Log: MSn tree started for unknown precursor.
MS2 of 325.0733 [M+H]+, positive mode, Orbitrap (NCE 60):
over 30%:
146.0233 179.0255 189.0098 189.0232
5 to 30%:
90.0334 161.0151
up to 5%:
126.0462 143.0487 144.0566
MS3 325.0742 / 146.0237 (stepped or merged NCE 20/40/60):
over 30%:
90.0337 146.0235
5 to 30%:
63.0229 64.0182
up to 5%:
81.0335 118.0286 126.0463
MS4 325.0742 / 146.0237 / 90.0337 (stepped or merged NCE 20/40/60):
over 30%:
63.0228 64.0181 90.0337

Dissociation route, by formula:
C18H14ClN2O2+, minus C10H10ClN gives C8H4NO2+, minus C2O2 gives C6H4N+
Formula: C18H13ClN2O2
Smiles: NC(=O)c1ccccc1NC(=O)c1cccc2c(Cl)cccc12
